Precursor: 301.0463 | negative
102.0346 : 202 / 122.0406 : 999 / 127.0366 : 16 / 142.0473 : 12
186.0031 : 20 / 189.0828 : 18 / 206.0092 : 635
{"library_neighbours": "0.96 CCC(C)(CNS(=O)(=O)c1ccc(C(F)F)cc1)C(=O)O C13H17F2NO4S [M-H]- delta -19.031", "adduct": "[M-H]-", "formula": "C12H12F2N2O3S", "name": "4-(difluoromethyl)-N-[2-(1,2-oxazol-4-yl)ethyl]benzene-1-sulfonamide", "smiles": "C(Cc1cnoc1)NS(=O)(=O)c1ccc(C(F)F)cc1", "instrument": "Bruker timsTOF Pro 2", "collision_energy": "40 eV", "ccs": "232.6"}
